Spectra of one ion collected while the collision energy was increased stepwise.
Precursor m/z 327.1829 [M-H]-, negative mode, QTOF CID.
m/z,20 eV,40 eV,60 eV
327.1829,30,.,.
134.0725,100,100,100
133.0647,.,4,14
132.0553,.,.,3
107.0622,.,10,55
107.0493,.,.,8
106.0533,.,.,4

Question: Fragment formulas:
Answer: 134.0725 C7H8N3-; 133.0647 C9H9O-; 107.0622 C6H7N2-
Question: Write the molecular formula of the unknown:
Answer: C18H24N4O2
Question: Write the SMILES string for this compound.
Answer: O=C(Nc1cnc(C2CC2)nc1)NC1C2CCOC2C12CCCC2
